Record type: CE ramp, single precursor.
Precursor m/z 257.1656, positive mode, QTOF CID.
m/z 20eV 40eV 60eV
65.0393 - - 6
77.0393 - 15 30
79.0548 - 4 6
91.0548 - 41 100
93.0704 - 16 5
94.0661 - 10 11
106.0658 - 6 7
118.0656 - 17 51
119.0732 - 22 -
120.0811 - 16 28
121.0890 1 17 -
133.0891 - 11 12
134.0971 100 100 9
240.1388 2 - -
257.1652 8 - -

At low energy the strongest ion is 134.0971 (C9H12N+), but at high energy 91.0548 (C7H7+) outgrows it.
ADDUCT	[M+H]+
FRAGMENTS	134.0971 C9H12N+, 133.0891 C9H11N+, 121.0890 C8H11N+, 120.0811 C8H10N+, 119.0732 C8H9N+, 118.0656 C8H8N+, 94.0661 C6H8N+, 93.0704 C7H9+
FORMULA	C16H20N2O
SMILES	CN(C)c1cccc(CNCc2cccc(O)c2)c1
